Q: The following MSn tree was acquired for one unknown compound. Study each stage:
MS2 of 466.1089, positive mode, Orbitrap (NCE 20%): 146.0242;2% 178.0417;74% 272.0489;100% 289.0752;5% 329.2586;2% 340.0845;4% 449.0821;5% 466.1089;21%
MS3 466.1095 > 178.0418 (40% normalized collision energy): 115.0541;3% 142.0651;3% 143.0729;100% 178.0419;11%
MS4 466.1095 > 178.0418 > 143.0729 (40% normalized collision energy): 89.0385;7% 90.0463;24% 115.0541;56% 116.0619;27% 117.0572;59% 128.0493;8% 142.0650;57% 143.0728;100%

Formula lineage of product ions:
C23H21ClN5O2S+ -(C13H12N4O2S)-> C10H9ClN+ -(Cl)-> C10H9N+
Adduct: [M+H]+
Formula: C23H20ClN5O2S
Smiles: O=C(NCCc1c[nH]c2ccc(Cl)cc12)c1cccc(NC(=O)c2nnc(C3CC3)s2)c1
Name: N-(3-{[2-(5-CHLORO-1H-INDOL-3-YL)ETHYL]CARBAMOYL}PHENYL)-5-CYCLOPROPYL-1,3,4-THIADIAZOLE-2-CARBOXAMIDE
